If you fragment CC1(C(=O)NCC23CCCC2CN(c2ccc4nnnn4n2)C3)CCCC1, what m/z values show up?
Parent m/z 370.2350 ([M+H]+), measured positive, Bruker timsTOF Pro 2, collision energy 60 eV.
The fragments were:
173.1082, 16%
159.0931, 14%
146.0854, 43%
145.0770, 87%
91.0553, 18%
83.0868, 100%
79.0552, 16%
77.0399, 14%
